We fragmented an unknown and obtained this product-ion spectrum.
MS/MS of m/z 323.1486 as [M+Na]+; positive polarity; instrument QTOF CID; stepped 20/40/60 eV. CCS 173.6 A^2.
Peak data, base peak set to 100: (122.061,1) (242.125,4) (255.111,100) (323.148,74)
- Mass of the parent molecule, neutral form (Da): 300.1586
- The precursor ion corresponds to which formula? C16H20N4NaO2+
- What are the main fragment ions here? 255.111 C13H16N2NaO2+
- Note: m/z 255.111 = C13H16N2NaO2+
- Interpret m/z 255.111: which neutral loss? C3H4N2
- What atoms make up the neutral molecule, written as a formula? C16H20N4O2
- Hydrogen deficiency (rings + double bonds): 9
- What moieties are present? amide; benzene ring; pyrazole
- What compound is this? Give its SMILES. CC(C)C(=O)Nc1ccc(NC(=O)CCn2cccn2)cc1
